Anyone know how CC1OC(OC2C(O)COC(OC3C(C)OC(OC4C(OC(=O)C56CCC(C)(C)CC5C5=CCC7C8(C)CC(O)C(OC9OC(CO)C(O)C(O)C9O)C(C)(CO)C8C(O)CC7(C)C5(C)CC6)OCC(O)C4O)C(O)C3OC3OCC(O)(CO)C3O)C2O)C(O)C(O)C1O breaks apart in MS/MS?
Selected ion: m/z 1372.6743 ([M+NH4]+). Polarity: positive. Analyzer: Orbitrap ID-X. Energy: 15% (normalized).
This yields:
above 30% of base peak: m/z 279.1074, 451.3222, 469.3308
